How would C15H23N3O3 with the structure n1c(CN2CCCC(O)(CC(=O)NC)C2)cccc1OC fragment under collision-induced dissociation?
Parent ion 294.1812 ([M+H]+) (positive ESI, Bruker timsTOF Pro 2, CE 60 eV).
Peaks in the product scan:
#mz|intensity (%)
77.0396|44
79.0426|25
80.0504|22
92.0501|20
94.0657|41
96.0814|100
107.0372|24
122.0606|62
